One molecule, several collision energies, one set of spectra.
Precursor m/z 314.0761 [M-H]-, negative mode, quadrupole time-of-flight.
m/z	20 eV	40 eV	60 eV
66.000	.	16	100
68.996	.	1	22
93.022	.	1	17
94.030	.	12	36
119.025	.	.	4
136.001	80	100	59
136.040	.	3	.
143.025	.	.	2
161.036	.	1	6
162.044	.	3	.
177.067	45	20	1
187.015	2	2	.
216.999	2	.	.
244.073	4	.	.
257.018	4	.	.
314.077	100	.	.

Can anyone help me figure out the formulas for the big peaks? 177.067 C9H9N2O2-; 136.001 C4HF3NO-; 94.030 C5H4NO-; 93.022 C5H3NO-; 68.996 CF3-
Which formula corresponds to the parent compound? C13H12F3N3O3
Enter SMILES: n1oc(C(F)(F)F)cc1C(C)(C)NC(=O)c1cncc(O)c1
Proposed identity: 5-hydroxy-N-{2-[5-(trifluoromethyl)-1,2-oxazol-3-yl]propan-2-yl}pyridine-3-carboxamide
